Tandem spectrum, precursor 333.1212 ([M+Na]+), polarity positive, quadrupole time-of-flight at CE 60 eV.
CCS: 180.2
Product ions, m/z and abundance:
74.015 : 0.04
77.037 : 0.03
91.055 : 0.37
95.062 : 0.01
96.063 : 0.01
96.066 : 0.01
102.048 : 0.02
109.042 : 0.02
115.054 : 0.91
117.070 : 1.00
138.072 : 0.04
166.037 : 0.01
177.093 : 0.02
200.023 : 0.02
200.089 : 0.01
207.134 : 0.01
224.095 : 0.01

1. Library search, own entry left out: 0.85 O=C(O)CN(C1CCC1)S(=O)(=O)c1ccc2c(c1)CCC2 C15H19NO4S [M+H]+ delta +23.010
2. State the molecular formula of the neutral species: C18H18N2O3
3. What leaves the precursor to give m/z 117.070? C9H9N2NaO3
4. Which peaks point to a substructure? 91.055 = benzyl/tropylium
5. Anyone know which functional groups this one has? ester, amide, methoxy, benzene ring, pyridine
6. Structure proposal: COC(=O)c1cccc(C(=O)N(C)C2CCc3ccccc32)n1
